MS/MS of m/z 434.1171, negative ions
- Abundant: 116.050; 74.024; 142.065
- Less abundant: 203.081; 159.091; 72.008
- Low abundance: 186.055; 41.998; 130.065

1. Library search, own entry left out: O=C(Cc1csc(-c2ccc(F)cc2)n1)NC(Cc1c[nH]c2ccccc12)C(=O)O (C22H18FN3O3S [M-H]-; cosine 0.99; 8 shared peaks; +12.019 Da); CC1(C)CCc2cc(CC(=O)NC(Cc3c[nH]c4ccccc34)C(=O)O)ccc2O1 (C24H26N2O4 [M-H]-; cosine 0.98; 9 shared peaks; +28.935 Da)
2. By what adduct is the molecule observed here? [M-H]-
3. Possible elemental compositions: C12H23F2N5O8S (+1.9 ppm), C23H21N3O4S (-2.1 ppm), C19H17N9O2S (+4.1 ppm), C13H25NO15 (+4.5 ppm), C20H22FN3O5S (-4.7 ppm); 116 CHNOPSFCl formulas within 5 ppm
4. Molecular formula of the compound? C23H21N3O4S
5. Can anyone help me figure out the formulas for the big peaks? 203.081 C11H11N2O2-, 159.091 C10H11N2-, 116.050 C8H6N-, 74.024 C2H4NO2-, 72.008 C2H2NO2-
6. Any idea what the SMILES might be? COc1cccc(-c2nc(CC(=O)NC(Cc3c[nH]c4ccccc34)C(=O)O)cs2)c1
7. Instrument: Orbitrap ID-X
8. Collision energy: 60% (normalized)
